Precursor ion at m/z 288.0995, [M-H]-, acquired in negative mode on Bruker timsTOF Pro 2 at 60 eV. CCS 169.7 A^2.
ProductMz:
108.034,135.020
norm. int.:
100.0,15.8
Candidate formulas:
C14H15N3O4 (+1.8 ppm), C15H11N7 (-2.8 ppm), C17H14F3N (-3.7 ppm); 33 CHNOPSFCl formulas within 10 ppm
Formula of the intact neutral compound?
C14H15N3O4
What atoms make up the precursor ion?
C14H14N3O4-
Neutral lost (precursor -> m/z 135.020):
C8H11NO2
Compound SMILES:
COc1ccc(NC(=O)CCNC(=O)c2ccoc2)cn1
